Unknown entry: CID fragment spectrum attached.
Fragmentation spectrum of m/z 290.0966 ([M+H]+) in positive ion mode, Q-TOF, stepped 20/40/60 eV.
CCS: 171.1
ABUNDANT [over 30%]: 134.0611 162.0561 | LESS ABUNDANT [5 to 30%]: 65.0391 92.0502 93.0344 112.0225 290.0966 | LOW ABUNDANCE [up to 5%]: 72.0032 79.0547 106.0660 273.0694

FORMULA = C14H15N3O2S
GROUPS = amide, benzene ring, thiazole
SMILES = CC(=O)Nc1cccc(C(=O)NCc2nc(C)cs2)c1
